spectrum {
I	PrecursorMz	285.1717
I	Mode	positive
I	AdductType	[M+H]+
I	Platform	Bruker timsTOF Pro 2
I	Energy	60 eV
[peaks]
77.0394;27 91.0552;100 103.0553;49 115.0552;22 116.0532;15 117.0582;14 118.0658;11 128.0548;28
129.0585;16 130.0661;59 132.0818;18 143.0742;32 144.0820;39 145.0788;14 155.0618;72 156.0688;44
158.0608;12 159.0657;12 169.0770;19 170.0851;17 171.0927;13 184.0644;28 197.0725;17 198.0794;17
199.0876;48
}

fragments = 199.0876 C12H11N2O+, 184.0644 C11H8N2O+, 156.0688 C10H8N2+, 155.0618 C10H7N2+, 91.0552 C7H7+
diagnostic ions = 77.0394 = phenyl
formula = C16H20N4O
rdbe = 9
groups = amide; primary amine; benzene ring; pyrrolidine; pyrazole
smiles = Cc1ccccc1-n1ncc(C(=O)N2CCC(N)C2)c1C
